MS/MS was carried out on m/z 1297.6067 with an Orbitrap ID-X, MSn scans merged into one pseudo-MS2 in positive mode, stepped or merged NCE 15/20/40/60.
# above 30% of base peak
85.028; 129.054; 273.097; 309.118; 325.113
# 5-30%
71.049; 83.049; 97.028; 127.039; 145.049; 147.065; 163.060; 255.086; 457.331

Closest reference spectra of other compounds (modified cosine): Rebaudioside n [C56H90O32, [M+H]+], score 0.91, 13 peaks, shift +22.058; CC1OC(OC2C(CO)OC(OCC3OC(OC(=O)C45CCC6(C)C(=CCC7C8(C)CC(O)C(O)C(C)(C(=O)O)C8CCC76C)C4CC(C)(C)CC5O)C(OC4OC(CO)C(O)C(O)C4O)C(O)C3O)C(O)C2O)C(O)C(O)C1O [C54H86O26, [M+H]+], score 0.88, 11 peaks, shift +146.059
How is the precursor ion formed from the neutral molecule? [M+H]+
Q: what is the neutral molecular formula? C60H96O30
Label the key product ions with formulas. 325.113 C12H21O10+; 309.118 C12H21O9+; 273.097 C12H17O7+; 163.060 C6H11O5+; 147.065 C6H11O4+; 145.049 C6H9O4+; 129.054 C6H9O3+; 85.028 C4H5O2+
Class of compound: Prenol lipids / Terpene glycosides
SMILES: CC1OC(OC2C(CO)OC(OCC3OC(OC(=O)C45CCC(C)(C)CC4C4=CCC6C7(C)CC(O)C(OC8OC(CO)C(O)C(O)C8O)C(C)(C(=O)O)C7CCC6(C)C4(C)CC5)C(OC4OC(CO)C(O)C(O)C4O)C(O)C3O)C(O)C2O)C(O)C(O)C1O
